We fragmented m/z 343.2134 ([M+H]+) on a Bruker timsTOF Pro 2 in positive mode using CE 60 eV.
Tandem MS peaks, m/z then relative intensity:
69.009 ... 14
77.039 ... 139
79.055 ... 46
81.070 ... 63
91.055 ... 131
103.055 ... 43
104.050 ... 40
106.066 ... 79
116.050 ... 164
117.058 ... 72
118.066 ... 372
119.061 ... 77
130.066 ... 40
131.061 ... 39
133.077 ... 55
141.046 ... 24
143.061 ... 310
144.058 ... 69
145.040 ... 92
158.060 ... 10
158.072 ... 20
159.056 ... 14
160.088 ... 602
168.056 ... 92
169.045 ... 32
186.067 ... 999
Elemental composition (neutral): C19H26N4O2
Elucidated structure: CC(C)n1nc(-c2ccccc2)cc1NC(=O)NC1CCC(O)CC1
